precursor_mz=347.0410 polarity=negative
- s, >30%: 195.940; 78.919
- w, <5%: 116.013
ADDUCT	[M-H]-
FORMULA	C16H17BrN2O2
PRECURSOR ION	C16H16BrN2O2-
SMILES	Brc1ccc2oc(CNC(=O)C(C3CC3)C3CC3)nc2c1
NAME	N-[(5-bromo-1,3-benzoxazol-2-yl)methyl]-2,2-dicyclopropylacetamide
INSTRUMENT	Bruker timsTOF Pro 2
COLLISION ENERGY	40 eV
CCS	178.8
